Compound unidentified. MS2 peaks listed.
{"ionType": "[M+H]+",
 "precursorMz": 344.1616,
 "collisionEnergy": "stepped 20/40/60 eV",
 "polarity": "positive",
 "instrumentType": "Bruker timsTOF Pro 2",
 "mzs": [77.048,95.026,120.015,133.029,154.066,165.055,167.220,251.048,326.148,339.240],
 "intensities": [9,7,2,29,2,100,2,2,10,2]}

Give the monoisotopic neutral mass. 343.1532. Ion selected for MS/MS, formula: C18H22N3O4+. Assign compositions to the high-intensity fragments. 326.148 C18H20N3O3+, 165.055 C9H9O3+, 133.029 C8H5O2+. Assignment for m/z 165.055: C9H9O3+. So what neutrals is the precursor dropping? H2O (water) to 326.148. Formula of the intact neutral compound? C18H21N3O4. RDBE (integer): 10. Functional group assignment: carboxylic acid; amide; methoxy; benzene ring; pyrazole. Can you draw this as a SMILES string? N(Cc1ccc(OC)c(C(=O)O)c1)C(=O)c1ccn(C2CCCC2)n1. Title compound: 5-{[(1-cyclopentyl-1H-pyrazol-3-yl)formamido]methyl}-2-methoxybenzoic acid.
